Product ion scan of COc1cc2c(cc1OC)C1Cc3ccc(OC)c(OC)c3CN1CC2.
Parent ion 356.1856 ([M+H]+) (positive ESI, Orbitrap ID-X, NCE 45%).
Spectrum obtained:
small (≤ 5 %) | 177.0789 [C10H11NO2+]; 190.0866 [C11H12NO2+]
medium (5–30 %) | 150.0678 [C9H10O2+]; 165.0914 [C10H13O2+]
large (> 30 %) | 192.1022 [C11H14NO2+]
